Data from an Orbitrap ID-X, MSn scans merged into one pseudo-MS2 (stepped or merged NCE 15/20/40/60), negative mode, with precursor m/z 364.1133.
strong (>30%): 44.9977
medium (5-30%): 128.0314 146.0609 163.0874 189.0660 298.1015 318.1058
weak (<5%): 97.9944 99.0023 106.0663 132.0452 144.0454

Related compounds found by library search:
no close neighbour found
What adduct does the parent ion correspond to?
[M+HCOO]-
Which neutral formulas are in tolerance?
C16H18FN3OS (-1.1 ppm), C8H20ClF2N7S (-2.0 ppm), C19H17N3S (+2.4 ppm), C11H21F3NO4P (-2.9 ppm), C11H18F5N3S (+2.9 ppm); 23 CHNOPSFCl formulas within 5 ppm
What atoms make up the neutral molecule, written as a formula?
C16H18FN3OS
functional_groups:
amide, benzene ring, pyrrolidine, thiazole, aryl fluoride
Molecular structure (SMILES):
O=C(CCc1ccccc1F)NC1CCN(c2nccs2)C1
